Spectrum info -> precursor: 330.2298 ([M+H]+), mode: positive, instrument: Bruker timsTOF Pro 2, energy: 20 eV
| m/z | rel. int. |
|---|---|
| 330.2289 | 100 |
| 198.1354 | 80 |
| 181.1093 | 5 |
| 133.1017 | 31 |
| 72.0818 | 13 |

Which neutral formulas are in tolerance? C18H27N5O (+2.9 ppm), C12H29F2N5O3 (-4.0 ppm), C17H31NO5 (+7.0 ppm); 10 CHNOPSFCl formulas within 10 ppm
Which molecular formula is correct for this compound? C18H27N5O
Assign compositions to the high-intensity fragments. 198.1354 C8H16N5O+; 181.1093 C8H13N4O+; 133.1017 C10H13+; 72.0818 C4H10N+
Give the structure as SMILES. N(C(=O)Nc1cnn(CCN(C)C)c1)C(C)(C)c1cccc(C)c1
Compound: 3-{1-[2-(dimethylamino)ethyl]-1H-pyrazol-4-yl}-1-[2-(3-methylphenyl)propan-2-yl]urea
